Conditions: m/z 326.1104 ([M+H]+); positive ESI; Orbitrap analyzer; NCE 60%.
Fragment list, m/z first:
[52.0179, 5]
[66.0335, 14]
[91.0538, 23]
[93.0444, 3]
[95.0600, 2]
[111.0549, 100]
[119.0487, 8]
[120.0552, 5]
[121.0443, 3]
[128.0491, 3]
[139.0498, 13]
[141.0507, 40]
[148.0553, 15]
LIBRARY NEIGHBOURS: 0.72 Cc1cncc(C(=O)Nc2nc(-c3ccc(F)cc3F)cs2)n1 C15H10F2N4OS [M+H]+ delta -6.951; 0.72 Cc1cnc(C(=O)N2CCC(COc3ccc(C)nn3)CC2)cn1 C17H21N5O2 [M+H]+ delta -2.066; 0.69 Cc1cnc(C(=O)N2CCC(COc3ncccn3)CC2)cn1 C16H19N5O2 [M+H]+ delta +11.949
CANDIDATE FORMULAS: C13H11N9O2 (-1.4 ppm), C15H14F3N3O2 (-2.1 ppm), C21H12FN3 (+4.9 ppm); 30 CHNOPSFCl formulas within 5 ppm
FORMULA: C15H14F3N3O2
DIAGNOSTIC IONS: 91.0538 = benzyl/tropylium
SMILES: Cc1cnc(C(=O)NC(CO)c2ccccc2C(F)(F)F)cn1
